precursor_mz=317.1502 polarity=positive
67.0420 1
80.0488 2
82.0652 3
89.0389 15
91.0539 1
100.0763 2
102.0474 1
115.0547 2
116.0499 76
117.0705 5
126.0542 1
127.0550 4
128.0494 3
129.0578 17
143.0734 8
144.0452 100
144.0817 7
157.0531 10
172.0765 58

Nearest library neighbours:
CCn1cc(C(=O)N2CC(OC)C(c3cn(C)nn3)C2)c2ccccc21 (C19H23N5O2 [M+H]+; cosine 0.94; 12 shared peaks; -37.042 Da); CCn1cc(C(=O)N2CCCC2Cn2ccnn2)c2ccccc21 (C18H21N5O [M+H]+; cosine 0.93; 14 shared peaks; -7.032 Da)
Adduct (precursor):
[M+H]+
Formulas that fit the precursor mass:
C8H22FN6O4P (+1.6 ppm), C17H20N2O4 (+1.9 ppm), C18H21FN2S (+6.2 ppm); 46 CHNOPSFCl formulas within 10 ppm
Give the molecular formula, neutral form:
C17H20N2O4
Which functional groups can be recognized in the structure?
carboxylic acid, amide, alcohol, benzene ring, indole, piperidine
Deduced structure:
CCn1cc(C(=O)N2CCCC(O)(C(=O)O)C2)c2ccccc21
Which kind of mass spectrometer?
Bruker timsTOF Pro 2
Collision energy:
60 eV
CCS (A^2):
173.0
